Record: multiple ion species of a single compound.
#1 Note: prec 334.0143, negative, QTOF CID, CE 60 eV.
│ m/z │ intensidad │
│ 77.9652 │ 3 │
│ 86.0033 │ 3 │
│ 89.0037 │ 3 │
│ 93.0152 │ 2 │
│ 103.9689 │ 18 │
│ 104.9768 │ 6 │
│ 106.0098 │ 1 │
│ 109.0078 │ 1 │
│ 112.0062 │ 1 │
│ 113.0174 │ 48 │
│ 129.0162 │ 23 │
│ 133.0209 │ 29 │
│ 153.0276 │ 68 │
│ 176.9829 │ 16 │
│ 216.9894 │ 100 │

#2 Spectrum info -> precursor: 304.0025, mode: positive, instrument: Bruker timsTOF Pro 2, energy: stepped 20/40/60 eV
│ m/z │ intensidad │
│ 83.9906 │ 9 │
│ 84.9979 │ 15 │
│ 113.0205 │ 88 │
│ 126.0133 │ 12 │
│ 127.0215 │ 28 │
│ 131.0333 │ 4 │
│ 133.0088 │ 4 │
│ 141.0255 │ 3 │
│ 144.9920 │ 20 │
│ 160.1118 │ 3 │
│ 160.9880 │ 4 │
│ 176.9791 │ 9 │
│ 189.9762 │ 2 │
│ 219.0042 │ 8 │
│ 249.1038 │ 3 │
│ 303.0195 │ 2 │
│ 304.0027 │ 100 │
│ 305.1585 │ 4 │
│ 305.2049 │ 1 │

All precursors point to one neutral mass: 335.0216 from 334.0143 as [M-H]-; 335.0214 from 304.0025 as [M+H-CH3OH]+.
Formula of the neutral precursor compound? C11H11F2N3O3S2
Main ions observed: from the [M-H]- precursor, 176.9829 C6H3F2O2S-, 113.0174 C4H5N2S-
Structure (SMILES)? COC(C)c1nsc(NS(=O)(=O)c2ccc(F)c(F)c2)n1
